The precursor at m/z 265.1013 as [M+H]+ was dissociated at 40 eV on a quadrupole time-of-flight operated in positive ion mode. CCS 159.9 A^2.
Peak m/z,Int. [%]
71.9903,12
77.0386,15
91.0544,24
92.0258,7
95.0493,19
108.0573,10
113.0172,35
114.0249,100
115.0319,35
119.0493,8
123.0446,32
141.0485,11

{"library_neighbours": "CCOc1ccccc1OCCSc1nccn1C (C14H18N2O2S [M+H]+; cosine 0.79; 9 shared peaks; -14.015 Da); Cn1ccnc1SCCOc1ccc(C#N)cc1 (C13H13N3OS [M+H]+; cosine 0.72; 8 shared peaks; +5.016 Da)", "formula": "C13H16N2O2S", "fragments": "123.0446 C7H7O2+, 114.0249 C4H6N2S+, 113.0172 C4H5N2S+", "smiles": "n1(C)ccnc1SCCOc1ccc(OC)cc1"}
